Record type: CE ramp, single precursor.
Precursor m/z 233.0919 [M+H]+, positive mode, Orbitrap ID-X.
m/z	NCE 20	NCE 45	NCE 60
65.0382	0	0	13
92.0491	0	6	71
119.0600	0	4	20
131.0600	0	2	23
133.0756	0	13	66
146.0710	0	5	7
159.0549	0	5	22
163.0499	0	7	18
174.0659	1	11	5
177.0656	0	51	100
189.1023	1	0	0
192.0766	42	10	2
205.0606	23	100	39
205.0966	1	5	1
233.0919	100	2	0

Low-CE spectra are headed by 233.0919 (C12H13N2O3+); high-CE spectra are headed by 177.0656 (C9H9N2O2+).
Note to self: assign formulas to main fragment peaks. 205.0606 C10H9N2O3+, 177.0656 C9H9N2O2+, 163.0499 C8H7N2O2+, 159.0549 C9H7N2O+, 133.0756 C8H9N2+, 131.0600 C8H7N2+
Formula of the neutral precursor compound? C12H12N2O3
Structure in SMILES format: CCn1c(=O)c(C)nc2cc(C(=O)O)ccc21
